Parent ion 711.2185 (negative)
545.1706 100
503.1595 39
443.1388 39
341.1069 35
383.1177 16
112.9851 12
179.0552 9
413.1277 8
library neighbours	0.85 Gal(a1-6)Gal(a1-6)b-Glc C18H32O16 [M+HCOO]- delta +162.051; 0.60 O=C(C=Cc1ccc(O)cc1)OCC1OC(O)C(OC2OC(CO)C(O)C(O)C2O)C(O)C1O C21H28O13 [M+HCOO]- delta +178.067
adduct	[M+HCOO]-
formula	C24H42O21
rdbe	4
class	Carbohydrates and carbohydrate conjugates
np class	Carbohydrates; Saccharides
smiles	O1C(COC2OC(COC3OC(CO)C(O)C(O)C3O)C(O)C(O)C2O)C(O)C(O)C(O)C1OCC1OC(O)C(O)C(O)C1O
name	Isomaltotetraose
reported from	Lentinula edodes
instrument	Orbitrap ID-X
collision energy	NCE 20%
